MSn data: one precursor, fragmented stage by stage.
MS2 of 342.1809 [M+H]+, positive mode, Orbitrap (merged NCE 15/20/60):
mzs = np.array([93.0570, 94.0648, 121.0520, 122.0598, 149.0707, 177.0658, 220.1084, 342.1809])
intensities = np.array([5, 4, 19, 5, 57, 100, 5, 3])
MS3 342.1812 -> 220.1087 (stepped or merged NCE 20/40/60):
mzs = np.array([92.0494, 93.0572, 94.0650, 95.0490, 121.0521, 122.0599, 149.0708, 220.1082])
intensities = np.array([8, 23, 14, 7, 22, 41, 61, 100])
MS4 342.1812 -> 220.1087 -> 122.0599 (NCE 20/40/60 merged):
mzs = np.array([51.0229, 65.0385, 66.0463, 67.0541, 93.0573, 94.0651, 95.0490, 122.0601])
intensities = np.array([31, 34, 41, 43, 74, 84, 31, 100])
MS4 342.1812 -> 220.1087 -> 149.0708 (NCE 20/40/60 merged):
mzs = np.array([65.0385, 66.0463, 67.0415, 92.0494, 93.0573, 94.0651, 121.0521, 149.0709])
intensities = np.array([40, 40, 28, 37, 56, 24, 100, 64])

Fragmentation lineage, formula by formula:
C19H24N3O3+ -(C8H10O)-> C11H14N3O2+ -(C3H5NO)-> C8H9N2O+
1. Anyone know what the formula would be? C19H23N3O3
2. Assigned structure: Cc1cc(C)cc(OCCNC(=O)Cn2nc(C3CC3)ccc2=O)c1
